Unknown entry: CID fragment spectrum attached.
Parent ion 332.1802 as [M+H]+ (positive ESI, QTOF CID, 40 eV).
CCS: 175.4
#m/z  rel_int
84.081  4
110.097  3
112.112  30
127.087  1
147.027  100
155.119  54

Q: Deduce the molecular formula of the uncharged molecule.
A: C18H25N3OS
Q: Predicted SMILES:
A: CCN1CCC(NC(=O)N(C)Cc2csc3ccccc23)CC1
